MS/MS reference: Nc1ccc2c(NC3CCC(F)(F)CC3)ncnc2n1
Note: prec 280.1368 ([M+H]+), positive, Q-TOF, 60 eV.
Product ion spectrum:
# m/e|int|ion
77.0394|6.3|C6H5+
79.0549|6.4|C6H7+
91.0298|26.6|
99.0612|3.3|C6H8F+
118.0405|100.0|
128.0249|2.1|C7H2N3+
135.0670|17.0|
145.0514|18.0|C7H5N4+
162.0780|8.9|C7H8N5+
